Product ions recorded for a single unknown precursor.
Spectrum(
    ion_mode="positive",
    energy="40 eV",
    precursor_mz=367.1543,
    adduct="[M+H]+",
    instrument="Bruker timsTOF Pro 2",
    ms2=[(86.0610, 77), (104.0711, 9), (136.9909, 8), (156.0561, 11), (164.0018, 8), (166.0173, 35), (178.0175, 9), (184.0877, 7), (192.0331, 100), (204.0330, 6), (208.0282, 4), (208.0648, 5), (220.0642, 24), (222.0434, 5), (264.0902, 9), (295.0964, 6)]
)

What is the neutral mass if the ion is [M+H]+? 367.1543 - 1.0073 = 366.1470 Da.
formula_candidates=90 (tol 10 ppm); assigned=C17H23ClN4O3; error=+3.2 ppm; rdbe=8
Main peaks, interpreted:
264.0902 C13H15ClN3O+, loss of C4H9NO2
220.0642 C11H11ClN3+, loss of C6H13NO3
192.0331 C9H7ClN3+, loss of C8H17NO3
178.0175 C8H5ClN3+, loss of C9H19NO3
166.0173 C7H5ClN3+, loss of C10H19NO3
156.0561 C9H6N3+, loss of C8H18ClNO3
136.9909 C6H2ClN2+, loss of C11H22N2O3
104.0711 C4H10NO2+, loss of C13H14ClN3O
86.0610 C4H8NO+, loss of C13H16ClN3O2
Q: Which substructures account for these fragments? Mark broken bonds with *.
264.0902 *CC1CN(c2ncc(C#N)cc2Cl)CC(C)(C)O1
220.0642 *CN(CC(*)(C)C)c1ncc(C#N)cc1Cl
178.0175 *CN(C*)c1ncc(C#N)cc1Cl
136.9909 *c1ncc(C#N)cc1Cl
All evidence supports C17H23ClN4O3 with the connectivity CN(C)C(=O)COCC1CN(c2ncc(C#N)cc2Cl)CC(C)(C)O1.
